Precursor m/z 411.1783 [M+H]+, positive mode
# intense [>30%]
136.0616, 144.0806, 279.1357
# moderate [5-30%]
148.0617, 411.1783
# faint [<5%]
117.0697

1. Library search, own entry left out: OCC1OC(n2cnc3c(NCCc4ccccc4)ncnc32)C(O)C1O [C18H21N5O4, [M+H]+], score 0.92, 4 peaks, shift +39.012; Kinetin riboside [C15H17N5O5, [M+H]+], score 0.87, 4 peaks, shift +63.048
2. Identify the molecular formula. C20H22N6O4
3. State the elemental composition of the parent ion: C20H23N6O4+
4. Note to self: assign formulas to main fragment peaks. 279.1357 C15H15N6+, 144.0806 C10H10N+, 136.0616 C5H6N5+
5. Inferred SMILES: OCC1OC(n2cnc3c(NCCc4c[nH]c5ccccc45)ncnc32)C(O)C1O
6. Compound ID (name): A2AR-agonist-1
7. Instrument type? Orbitrap ID-X, MSn scans merged into one pseudo-MS2
8. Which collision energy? merged NCE 20/30/40/60
